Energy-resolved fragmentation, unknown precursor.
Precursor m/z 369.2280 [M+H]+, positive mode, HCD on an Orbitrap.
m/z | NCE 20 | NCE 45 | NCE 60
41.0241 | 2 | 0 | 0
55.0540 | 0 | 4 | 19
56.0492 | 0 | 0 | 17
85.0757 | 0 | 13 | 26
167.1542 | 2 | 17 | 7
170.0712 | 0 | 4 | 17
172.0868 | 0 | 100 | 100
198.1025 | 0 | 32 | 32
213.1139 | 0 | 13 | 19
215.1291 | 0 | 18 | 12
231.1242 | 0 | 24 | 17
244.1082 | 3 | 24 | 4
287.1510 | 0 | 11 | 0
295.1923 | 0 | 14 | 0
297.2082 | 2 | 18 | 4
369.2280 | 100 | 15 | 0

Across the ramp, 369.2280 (C21H29N4O2+) is the base peak at the low end and 172.0868 (C10H10N3+) at the high end.
- Write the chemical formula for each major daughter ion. 297.2082 C18H25N4+; 295.1923 C18H23N4+; 287.1510 C15H19N4O2+; 244.1082 C13H14N3O2+; 231.1242 C12H15N4O+; 215.1291 C12H15N4+; 213.1139 C12H13N4+; 198.1025 C12H12N3+
- Identify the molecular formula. C21H28N4O2
- SMILES: CCOC(=O)c1nc(N2CCN(C3CCCCC3)CC2)c2ccccc2n1
